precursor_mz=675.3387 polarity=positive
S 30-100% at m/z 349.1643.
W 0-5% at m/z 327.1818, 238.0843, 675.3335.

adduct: [2M+Na]+
formula: C18H22N4O2
precursor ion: C36H44N8NaO4+
smiles: Cc1cccc(N2CC(C(=O)Nc3[nH]nc(C)c3C)CC2=O)c1C
name: N-(3,4-dimethyl-1H-pyrazol-5-yl)-1-(2,3-dimethylphenyl)-5-oxopyrrolidine-3-carboxamide
instrument: Bruker timsTOF Pro 2
collision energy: 20/40/60 eV combined
ccs: 273.7
